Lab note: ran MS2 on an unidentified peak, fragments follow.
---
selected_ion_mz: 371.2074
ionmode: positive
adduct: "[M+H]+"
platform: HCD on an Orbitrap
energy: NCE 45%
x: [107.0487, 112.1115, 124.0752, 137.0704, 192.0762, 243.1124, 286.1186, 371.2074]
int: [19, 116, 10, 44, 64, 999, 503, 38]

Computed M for [M+H]+: 371.2074 - 1.0073 = 370.2001
Within 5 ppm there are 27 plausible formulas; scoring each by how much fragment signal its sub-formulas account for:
C17H30ClF3N2O +0.7 ppm, 96%
C20H26N4O3 -1.0 ppm, 100%
C15H27ClN8O +1.3 ppm, 100%
C13H26N10OS -2.8 ppm, 100%
Fragment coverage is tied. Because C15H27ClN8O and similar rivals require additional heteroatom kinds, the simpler C20H26N4O3 is chosen (-1.0 ppm; RDBE 10).
Diagnostic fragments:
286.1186 C15H16N3O3+, loss of piperidine (C5H11N)
243.1124 C14H15N2O2+, loss of C6H12N2O
192.0762 C9H10N3O2+, loss of C11H17NO
137.0704 C7H9N2O+, loss of C13H18N2O2
112.1115 C7H14N+, loss of C13H13N3O3
Formula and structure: C20H26N4O3; CN1C(=O)NC(c2ccc(O)cc2)C2=C1CN(CCN1CCCCC1)C2=O
